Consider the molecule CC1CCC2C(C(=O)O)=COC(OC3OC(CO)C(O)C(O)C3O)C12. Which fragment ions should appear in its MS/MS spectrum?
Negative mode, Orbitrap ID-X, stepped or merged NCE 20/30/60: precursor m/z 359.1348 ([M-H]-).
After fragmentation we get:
S, 30-100% | 59.0135, 135.0814, 153.0921, 197.0815, 359.1326
M, 5-30% | 41.0030, 43.0186, 71.0136, 89.0243, 101.0244, 109.0658, 113.0244
W, 0-5% | 85.0291, 87.0086, 93.0342, 119.0350
